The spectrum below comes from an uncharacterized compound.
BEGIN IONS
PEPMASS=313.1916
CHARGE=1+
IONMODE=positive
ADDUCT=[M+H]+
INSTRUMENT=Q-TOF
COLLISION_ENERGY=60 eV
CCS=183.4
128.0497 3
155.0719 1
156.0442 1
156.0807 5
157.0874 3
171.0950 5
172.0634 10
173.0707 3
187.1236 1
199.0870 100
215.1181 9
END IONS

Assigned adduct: [M+H]+. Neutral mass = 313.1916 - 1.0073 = 312.1843 Da.
Formula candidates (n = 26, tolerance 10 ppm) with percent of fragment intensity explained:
C19H24N2O2 +1.7 ppm, 96%
C9H22F2N8O2 +3.0 ppm, 88%
C17H29O3P -3.5 ppm, 91%
C11H28N4O4S +3.8 ppm, 91%
C14H25ClN6 +4.5 ppm, 89%
Alternative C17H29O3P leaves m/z 156.0807 unexplained; C19H24N2O2 annotates it as C11H10N+.
Taking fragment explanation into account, C19H24N2O2 ranks highest (+1.7 ppm; RDBE 9).
Major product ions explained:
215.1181 C13H15N2O+, loss of C6H10O
199.0870 C12H11N2O+, loss of C7H14O
173.0707 C10H9N2O+, loss of C9H16O
172.0634 C10H8N2O+, loss of C9H17O
156.0807 C11H10N+, loss of C8H15NO2
Explained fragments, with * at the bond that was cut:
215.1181 *NC(=O)c1cc(C(C)C)nc2ccccc12
173.0707 *NC(=O)c1cc(*)nc2ccccc12
172.0634 *NC(=O)c1cc(*)nc2ccccc12
Pretty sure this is CC(C)c1cc(C(=O)NC2(C)CCOCC2)c2ccccc2n1 - formula checks out as C19H24N2O2.
